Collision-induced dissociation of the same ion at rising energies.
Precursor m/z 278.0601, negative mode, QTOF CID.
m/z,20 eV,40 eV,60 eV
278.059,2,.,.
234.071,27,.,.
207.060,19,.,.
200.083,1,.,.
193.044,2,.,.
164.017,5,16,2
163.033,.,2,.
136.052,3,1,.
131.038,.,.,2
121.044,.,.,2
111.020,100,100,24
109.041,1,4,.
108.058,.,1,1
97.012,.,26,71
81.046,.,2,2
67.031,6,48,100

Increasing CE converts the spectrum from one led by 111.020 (C4H3N2O2-) to one led by 67.031 (C3H3N2-).
Q: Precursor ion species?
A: [M-H]-
Q: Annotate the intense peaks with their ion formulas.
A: 234.071 C11H12N3OS-, 111.020 C4H3N2O2-, 97.012 C5H5S-, 67.031 C3H3N2-
Q: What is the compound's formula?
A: C12H13N3O3S
Q: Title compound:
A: 1-{2-[(4-methylthiophen-2-yl)formamido]ethyl}-1H-imidazole-4-carboxylic acid
Q: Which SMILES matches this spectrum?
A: OC(=O)c1cn(CCNC(=O)c2cc(C)cs2)cn1
